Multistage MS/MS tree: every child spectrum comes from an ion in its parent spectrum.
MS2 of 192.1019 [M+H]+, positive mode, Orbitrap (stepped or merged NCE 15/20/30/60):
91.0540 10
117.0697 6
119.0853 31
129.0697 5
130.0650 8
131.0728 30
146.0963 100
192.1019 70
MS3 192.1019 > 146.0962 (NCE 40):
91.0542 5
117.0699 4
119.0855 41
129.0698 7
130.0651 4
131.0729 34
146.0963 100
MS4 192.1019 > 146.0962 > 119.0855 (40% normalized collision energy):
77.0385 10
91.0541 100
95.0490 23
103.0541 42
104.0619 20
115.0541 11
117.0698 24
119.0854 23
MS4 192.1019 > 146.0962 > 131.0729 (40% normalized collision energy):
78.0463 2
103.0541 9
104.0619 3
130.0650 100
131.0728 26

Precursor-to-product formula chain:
C11H14NO2+ -(CH2O2)-> C10H12N+ -(CHN)-> C9H11+
C11H14NO2+ -(CH2O2)-> C10H12N+ -(CH3)-> C9H9N+
formula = C11H13NO2
smiles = Cc1cccc2c1CCNC2C(=O)O
